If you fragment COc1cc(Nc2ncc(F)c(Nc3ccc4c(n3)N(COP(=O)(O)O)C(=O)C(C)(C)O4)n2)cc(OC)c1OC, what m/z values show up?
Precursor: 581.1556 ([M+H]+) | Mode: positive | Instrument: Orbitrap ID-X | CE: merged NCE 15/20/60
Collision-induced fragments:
HIGH (30-100%): 483.179. MID (5-30%): 240.089; 310.094; 347.089; 405.132; 415.118; 425.137; 433.127; 453.134. LOW (0-5%): 69.033; 196.097; 435.125.
